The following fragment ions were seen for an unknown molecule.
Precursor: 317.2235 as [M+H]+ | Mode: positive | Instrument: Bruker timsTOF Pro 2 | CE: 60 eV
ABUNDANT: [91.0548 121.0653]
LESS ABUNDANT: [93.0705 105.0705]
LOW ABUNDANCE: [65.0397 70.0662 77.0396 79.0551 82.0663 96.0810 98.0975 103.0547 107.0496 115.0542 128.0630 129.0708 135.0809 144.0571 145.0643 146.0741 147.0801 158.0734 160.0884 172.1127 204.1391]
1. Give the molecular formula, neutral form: C19H28N2O2
2. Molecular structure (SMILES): C1CCCC1NC(=O)CN1CCCC1Cc1ccccc1OC
